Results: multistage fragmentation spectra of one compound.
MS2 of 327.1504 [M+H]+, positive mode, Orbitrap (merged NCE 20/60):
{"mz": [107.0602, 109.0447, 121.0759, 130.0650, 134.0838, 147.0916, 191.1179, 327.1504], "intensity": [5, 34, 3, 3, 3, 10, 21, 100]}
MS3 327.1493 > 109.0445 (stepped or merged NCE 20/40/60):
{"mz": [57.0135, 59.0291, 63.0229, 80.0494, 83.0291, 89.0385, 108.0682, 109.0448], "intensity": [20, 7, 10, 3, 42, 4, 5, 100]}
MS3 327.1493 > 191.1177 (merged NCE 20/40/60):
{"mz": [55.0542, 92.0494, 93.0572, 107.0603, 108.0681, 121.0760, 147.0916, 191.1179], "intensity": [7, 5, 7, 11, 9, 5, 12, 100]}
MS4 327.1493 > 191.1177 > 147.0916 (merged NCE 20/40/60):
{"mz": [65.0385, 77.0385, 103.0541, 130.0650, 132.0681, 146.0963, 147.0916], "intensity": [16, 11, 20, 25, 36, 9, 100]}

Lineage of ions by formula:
C19H20FN2O2+ -(C12H14N2O2)-> C7H6F+
C19H20FN2O2+ -(C8H5FO)-> C11H15N2O+ -(C2H4O)-> C9H11N2+
{"formula": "C19H19FN2O2", "smiles": "O=C(Cc1ccc(F)cc1)Nc1ccc(N2CCCCC2=O)cc1", "name": "2-(4-fluorophenyl)-N-[4-(2-oxopiperidin-1-yl)phenyl]acetamide"}
